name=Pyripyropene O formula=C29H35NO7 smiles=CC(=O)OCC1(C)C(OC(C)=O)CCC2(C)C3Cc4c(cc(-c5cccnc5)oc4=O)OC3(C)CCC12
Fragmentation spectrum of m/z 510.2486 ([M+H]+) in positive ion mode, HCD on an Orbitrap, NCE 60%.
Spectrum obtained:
72.0805   36; 78.0336   34 = C5H4N+; 81.0697   40 = C6H9+; 95.0853   42 = C7H11+; 105.0697   73 = C8H9+; 106.0286   265; 107.0853   36 = C8H11+; 119.0854   59 = C9H11+; 120.0805   62; 122.0600   74; 133.1011   75 = C10H13+; 145.1012   31 = C11H13+; 148.0392   999; 160.0392   138 = C9H6NO2+; 178.0501   42; 202.0501   671 = C11H8NO3+
